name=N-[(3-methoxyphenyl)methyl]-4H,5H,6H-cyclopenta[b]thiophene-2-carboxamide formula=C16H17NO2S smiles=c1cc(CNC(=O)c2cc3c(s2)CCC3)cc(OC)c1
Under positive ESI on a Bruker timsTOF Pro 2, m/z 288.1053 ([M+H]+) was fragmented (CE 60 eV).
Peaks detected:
(65.0390;14)[C5H5+] (77.0389;37)[C6H5+] (78.0467;39)[C6H6+] (91.0546;100)[C7H7+] (106.0417;13)[C7H6O+] (121.0654;46)[C8H9O+] (123.0268;5)[C7H7S+] (151.0214;13)[C8H7OS+]
